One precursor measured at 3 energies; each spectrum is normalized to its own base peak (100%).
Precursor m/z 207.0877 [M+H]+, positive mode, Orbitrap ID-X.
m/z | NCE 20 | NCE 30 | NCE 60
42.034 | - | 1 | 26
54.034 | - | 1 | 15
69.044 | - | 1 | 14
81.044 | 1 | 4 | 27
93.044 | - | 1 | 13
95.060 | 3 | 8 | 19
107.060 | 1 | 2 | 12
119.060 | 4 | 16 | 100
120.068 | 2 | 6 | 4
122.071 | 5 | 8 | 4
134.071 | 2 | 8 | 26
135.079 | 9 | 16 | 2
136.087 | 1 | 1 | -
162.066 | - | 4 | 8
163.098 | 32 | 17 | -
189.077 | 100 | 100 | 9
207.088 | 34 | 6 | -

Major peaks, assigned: 189.077 C9H9N4O+, 163.098 C8H11N4+, 107.060 C6H7N2+, 95.060 C5H7N2+, 93.044 C5H5N2+, 81.044 C4H5N2+, 69.044 C3H5N2+. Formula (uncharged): C9H10N4O2. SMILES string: O=C(O)c1c(C)nn(C)c1-n1cccn1.
